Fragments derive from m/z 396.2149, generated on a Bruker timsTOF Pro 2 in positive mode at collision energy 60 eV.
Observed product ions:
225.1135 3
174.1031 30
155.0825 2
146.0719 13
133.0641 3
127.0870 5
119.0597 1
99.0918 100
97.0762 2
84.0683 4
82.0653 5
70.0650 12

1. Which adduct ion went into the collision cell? [M+H]+
2. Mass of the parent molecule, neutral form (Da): 395.2070
3. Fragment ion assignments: 174.1031 C10H12N3+; 146.0719 C8H8N3+; 127.0870 C6H11N2O+; 99.0918 C5H11N2+; 70.0650 C4H8N+
4. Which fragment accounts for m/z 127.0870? C6H11N2O+
5. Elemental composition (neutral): C20H25N7O2
6. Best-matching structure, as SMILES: CC(C(=O)Nc1nc2ccccc2n1CCCn1ccnc1)N1CCNCC1=O
7. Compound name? N-{1-[3-(1H-imidazol-1-yl)propyl]-1H-1,3-benzodiazol-2-yl}-2-(2-oxopiperazin-1-yl)propanamide
